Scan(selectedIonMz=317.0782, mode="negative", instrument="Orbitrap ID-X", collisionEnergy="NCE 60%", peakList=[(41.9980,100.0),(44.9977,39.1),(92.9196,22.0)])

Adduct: [M-H]-
Formula: C16H18N2OS2
Fragments: 41.9980 CNO-
Rdbe: 9
